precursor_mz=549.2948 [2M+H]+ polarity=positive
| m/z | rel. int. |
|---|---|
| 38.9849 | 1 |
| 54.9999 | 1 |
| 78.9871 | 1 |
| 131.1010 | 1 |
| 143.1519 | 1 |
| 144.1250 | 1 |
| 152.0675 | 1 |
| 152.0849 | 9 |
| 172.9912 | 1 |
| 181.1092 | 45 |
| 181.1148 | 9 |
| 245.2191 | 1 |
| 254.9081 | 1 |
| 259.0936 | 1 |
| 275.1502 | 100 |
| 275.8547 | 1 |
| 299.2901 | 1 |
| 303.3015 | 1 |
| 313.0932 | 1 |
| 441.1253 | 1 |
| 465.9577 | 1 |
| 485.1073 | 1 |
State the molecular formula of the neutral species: C14H18N4O2
Give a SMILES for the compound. c1(O)cc(C2CCN(C(=O)C3CC=CC3)C2)nc(N)n1
Instrument: Bruker timsTOF Pro 2
Energy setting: stepped 20/40/60 eV
CCS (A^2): 291.9
